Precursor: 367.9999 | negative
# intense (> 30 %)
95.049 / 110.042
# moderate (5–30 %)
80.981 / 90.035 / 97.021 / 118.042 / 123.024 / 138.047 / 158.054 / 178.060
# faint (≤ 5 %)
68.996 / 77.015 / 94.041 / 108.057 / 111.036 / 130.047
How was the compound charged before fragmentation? [M-H]-. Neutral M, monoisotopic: 369.0065. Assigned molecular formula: C11H10F3N3O4S2. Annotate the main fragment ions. 178.060 C6H7F3N3-; 158.054 C6H6F2N3-; 138.047 C6H5FN3-; 94.041 C4H4N3-; 80.981 C4HS-; 77.015 C4HN2-. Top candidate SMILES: Cc1cc(NS(=O)(=O)c2cc(C(=O)O)cs2)nn1CC(F)(F)F. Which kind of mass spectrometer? Bruker timsTOF Pro 2. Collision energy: 60 eV. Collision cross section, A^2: 164.9.
